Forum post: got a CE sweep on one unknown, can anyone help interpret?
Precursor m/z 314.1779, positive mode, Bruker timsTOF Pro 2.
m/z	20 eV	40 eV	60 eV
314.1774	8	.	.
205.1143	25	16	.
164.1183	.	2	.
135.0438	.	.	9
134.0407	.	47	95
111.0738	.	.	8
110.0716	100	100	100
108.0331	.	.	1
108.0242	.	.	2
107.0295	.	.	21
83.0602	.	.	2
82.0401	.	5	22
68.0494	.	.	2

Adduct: [M+H]+
Fragments: 205.1143 C12H14FN2+, 134.0407 C8H5FN+, 110.0716 C5H8N3+, 107.0295 C7H4F+, 82.0401 C3H4N3+
Formula: C17H20FN5
Smiles: c1(F)ccc(C#N)cc1CNC(c1nnc2n1CCC2)C(C)C
